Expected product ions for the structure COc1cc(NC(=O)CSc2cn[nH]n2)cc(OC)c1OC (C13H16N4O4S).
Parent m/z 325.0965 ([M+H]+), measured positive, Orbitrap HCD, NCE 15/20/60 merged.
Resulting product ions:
m/z	Height [%]
58.995	14
62.006	10
86.006	26
114.012	19
138.055	12
142.007	64
153.078	15
181.086	10
184.097	100
208.097	21
238.053	46
325.096	63
